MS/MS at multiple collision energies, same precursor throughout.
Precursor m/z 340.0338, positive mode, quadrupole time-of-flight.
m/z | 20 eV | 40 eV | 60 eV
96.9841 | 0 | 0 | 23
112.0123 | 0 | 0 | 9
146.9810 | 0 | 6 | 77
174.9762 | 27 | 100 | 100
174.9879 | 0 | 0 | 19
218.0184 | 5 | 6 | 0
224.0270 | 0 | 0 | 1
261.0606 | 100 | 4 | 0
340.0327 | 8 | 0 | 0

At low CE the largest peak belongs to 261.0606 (C11H12ClF2N2O+); by high CE, 174.9762 (C7H2ClF2O+) is largest.
{"adduct": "[M+H]+", "fragments": "261.0606 C11H12ClF2N2O+; 174.9762 C7H2ClF2O+; 146.9810 C6H2ClF2+", "formula": "C11H12ClF2N3O3S", "smiles": "NS(=O)(=O)N1CCN(C(=O)c2cc(F)c(Cl)cc2F)CC1"}
